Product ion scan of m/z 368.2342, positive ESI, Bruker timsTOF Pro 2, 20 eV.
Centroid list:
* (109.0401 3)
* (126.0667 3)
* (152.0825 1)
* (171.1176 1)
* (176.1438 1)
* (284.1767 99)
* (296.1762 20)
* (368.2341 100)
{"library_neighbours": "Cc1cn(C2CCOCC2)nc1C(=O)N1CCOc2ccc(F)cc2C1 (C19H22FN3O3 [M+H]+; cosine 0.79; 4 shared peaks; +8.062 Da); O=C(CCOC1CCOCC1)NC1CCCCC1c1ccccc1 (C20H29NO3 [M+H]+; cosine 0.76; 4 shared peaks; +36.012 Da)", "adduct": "[M+H]+", "candidate_formulas": "C16H35Cl2N5 (-0.1 ppm), C19H30FN3O3 (-0.5 ppm), C22H29N3O2 (+2.6 ppm), C27H29N (-8.4 ppm), C15H34N3O5P (+9.0 ppm); 32 CHNOPSFCl formulas within 10 ppm", "formula": "C22H29N3O2", "precursor_ion": "C22H30N3O2+", "smiles": "Cc1cc(C(=O)NCC2CCCC2c2ccccc2)n(C2CCOCC2)n1"}
